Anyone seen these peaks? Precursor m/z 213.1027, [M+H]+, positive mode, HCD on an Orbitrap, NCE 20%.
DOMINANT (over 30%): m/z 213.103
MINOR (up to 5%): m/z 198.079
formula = C13H12N2O
class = Alkaloids and derivatives > Harmala alkaloids
groups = methoxy; benzene ring; pyridine; indole
smiles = Cc1nccc2c1[nH]c1cc(OC)ccc12
name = Harmine
